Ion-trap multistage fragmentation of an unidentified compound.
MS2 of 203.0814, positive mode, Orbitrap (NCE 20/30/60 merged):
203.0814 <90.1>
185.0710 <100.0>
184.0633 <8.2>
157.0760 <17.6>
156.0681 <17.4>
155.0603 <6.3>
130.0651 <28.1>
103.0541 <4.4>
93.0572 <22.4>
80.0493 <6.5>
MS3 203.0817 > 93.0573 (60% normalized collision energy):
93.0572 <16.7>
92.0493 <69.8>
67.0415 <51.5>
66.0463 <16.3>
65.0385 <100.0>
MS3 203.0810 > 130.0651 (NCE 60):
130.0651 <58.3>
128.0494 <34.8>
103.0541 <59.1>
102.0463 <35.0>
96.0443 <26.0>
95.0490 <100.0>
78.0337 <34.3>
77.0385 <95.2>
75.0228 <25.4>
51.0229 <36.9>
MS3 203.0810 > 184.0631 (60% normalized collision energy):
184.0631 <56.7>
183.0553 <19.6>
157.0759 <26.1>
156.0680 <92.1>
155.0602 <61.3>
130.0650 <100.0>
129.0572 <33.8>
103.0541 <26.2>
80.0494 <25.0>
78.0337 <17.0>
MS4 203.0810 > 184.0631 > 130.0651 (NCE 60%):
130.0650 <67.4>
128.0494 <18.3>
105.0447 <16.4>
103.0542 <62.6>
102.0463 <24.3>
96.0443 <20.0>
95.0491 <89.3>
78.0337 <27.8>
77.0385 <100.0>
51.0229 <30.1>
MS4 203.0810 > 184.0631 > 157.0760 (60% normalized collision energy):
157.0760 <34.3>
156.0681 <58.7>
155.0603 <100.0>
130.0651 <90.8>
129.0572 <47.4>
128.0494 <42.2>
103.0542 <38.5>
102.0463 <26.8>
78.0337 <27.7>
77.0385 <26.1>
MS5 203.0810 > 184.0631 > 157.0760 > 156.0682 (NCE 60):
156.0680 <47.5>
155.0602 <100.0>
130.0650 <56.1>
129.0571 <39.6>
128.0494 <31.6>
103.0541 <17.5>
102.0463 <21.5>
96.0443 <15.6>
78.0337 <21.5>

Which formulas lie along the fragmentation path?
C11H11N2O2+ -(C5H4NO2)-> C6H7N+
C11H11N2O2+ -(H3O)-> C11H8N2O+
Q: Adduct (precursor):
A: [M+H]+
Q: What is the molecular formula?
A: C11H10N2O2
Q: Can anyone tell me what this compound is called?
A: 1-(pyridin-4-ylmethyl)-1H-pyrrole-2-carboxylic acid
Q: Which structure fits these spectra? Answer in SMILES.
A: O=C(O)c1cccn1Cc1ccncc1
